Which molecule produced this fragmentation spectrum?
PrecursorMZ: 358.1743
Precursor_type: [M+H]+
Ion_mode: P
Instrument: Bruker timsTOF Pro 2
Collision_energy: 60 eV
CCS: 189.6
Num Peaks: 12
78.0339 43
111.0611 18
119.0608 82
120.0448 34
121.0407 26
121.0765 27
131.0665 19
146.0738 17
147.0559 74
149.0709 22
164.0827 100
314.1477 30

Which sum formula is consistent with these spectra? C17H22F3N3O2. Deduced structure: O=C(NC1CCCCC1C(F)(F)F)c1ccc(N2CCOCC2)nc1. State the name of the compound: 6-(morpholin-4-yl)-N-[2-(trifluoromethyl)cyclohexyl]pyridine-3-carboxamide.
